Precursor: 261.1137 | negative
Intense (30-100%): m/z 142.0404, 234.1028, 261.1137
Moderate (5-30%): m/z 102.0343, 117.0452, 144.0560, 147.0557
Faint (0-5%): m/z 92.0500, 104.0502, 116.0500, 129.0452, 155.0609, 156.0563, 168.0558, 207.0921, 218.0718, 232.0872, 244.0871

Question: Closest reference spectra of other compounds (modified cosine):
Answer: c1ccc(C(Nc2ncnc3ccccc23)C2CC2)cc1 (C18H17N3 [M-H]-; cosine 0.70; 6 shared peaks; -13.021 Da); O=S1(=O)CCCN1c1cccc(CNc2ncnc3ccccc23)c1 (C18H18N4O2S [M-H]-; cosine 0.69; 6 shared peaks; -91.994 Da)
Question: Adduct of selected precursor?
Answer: [M-H]-
Question: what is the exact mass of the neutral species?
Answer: 262.1218
Question: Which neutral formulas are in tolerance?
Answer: C15H18O4 (+1.8 ppm), C12H19FO5 (-2.6 ppm), C13H20F2OS (+2.6 ppm), C8H15F5N4 (-2.7 ppm), C16H14N4 (-3.3 ppm); 6 CHNOPSFCl formulas within 5 ppm
Question: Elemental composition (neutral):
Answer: C16H14N4
Question: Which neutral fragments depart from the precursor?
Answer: CHN (hydrogen cyanide) to 234.1028
Question: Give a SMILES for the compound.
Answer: c1cncc(C2CC2Nc2ncnc3ccccc23)c1
Question: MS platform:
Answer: Orbitrap ID-X
Question: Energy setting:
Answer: merged NCE 20/30/60
